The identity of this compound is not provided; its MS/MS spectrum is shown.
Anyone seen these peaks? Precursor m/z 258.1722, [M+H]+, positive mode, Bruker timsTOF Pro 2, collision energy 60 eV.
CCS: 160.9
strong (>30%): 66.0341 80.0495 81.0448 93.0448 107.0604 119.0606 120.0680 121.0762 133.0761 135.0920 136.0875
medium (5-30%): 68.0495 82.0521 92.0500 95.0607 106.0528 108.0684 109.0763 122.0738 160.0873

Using [M+H]+, the arithmetic 258.1722 - 1.0073 gives 257.1649 Da for M.
The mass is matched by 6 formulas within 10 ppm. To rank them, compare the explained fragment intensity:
C14H19N5 +3.4 ppm, 98%
C11H20FN5O -1.0 ppm, 77%
C11H23N5S -9.7 ppm, 77%
C13H24ClN3 -3.7 ppm, 33%
C13H23NO4 +8.6 ppm, 22%
Fragment-based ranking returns C14H19N5; error = +3.4 ppm, RDBE = 8.
Identify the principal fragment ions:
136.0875 C7H10N3+, loss of C7H10N2
135.0920 C8H11N2+, loss of C6H9N3
121.0762 C7H9N2+, loss of C7H11N3
120.0680 C7H8N2+, loss of C7H12N3
119.0606 C7H7N2+, loss of C7H13N3
93.0448 C5H5N2+, loss of C9H15N3
81.0448 C4H5N2+, loss of C10H15N3
Product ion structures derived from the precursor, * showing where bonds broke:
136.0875 *CN(C)c1cc(C)ncn1
135.0920 *CC1CCc2nccn2C1
121.0762 *C1CCc2nccn2C1
120.0680 *C1CCc2nccn2C1
Conclusion: N-({5H,6H,7H,8H-imidazo[1,2-a]pyridin-6-yl}methyl)-N,6-dimethylpyrimidin-4-amine, C14H19N5, Cc1cc(N(C)CC2CCc3nccn3C2)ncn1.
